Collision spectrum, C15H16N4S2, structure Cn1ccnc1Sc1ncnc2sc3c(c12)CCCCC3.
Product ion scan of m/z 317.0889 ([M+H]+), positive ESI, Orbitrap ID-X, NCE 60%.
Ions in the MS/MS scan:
108.0555:571 114.0245:44[C4H6N2S+] 115.0323:999[C4H7N2S+] 149.0167:39[C7H5N2S+] 161.0167:64[C8H5N2S+] 175.0326:52[C9H7N2S+] 176.0529:81 186.0371:95[C11H8NS+] 188.0403:47[C10H8N2S+] 203.0638:520[C11H11N2S+] 210.0407:89 317.0891:139[C15H17N4S2+]
